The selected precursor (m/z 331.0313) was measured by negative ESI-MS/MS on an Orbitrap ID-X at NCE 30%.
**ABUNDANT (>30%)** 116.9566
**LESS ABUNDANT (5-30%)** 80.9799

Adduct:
[M-H]-
Neutral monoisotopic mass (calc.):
332.0386
Candidate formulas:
C16H13ClN2O2S (-0.2 ppm), C14H9FN4O3S (+1.9 ppm), C13H8N4O7 (-2.2 ppm), C17H5F5N2 (+3.9 ppm); 52 CHNOPSFCl formulas within 5 ppm
Assigned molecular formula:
C16H13ClN2O2S
Ion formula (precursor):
C16H12ClN2O2S-
List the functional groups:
amide, benzene ring, thiophene, aryl chloride
Suggested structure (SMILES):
Cc1coc(-c2cc(NC(=O)c3ccc(Cl)s3)ccc2C)n1
